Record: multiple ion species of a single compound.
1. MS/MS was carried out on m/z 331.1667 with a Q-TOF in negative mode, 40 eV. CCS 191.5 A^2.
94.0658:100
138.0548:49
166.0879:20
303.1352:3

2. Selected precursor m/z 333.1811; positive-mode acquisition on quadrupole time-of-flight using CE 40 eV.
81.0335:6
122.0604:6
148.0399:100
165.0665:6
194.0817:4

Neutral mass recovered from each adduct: 332.1740 from 331.1667 as [M-H]-, 332.1738 from 333.1811 as [M+H]+.
Which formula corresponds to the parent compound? C18H24N2O4. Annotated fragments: from the [M+H]+ precursor, 194.0817 C10H12NO3+; 165.0665 C8H9N2O2+; 148.0399 C8H6NO2+; 122.0604 C7H8NO+; 81.0335 C5H5O+. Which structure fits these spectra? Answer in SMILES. CCOC(=O)c1[nH]c(C)c(C(=O)NC(C)CCc2ccco2)c1C.
